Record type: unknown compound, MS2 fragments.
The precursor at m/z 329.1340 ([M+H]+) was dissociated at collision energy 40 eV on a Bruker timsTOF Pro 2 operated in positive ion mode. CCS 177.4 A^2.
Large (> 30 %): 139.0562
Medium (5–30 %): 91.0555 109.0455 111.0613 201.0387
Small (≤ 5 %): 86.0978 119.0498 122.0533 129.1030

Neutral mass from [M+H]+: 329.1340 - 1.0073 = 328.1267 Da.
60 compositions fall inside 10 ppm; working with C15H21FN2O3S (+3.1 ppm; RDBE 6).
Product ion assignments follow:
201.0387 C9H10FO2S+, loss of C6H12N2O
129.1030 C6H13N2O+, loss of C9H9FO2S
109.0455 C7H6F+, loss of C8H16N2O3S; fluorobenzyl
86.0978 C5H12N+, loss of C10H10FNO3S
Bond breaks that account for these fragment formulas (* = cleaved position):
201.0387 *C(C)c1ccc(S(C)(=O)=O)c(F)c1
129.1030 *NC(=O)NCC1CCC1
86.0978 *NCC1CCC1
Match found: C15H21FN2O3S / CC(NC(=O)NCC1CCC1)c1ccc(S(C)(=O)=O)c(F)c1
